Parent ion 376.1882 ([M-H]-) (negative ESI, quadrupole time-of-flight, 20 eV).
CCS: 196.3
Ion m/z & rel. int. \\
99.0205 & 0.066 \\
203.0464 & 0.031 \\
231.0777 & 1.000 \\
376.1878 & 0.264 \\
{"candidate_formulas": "C19H27N3O5 (+1.1 ppm), C14H30F3N3O3S (-1.4 ppm), C12H24F5N7O (-2.0 ppm), C14H27F4N3O4 (+4.5 ppm), C17H24FN7O2 (-5.5 ppm); 57 CHNOPSFCl formulas within 10 ppm", "formula": "C19H27N3O5", "name": "N-(3,4-dihydro-2H-1-benzopyran-4-yl)-2-{[2-(ethoxymethyl)morpholine-4-carbonyl]amino}acetamide", "smiles": "CCOCC1CN(C(=O)NCC(=O)NC2CCOc3ccccc32)CCO1"}
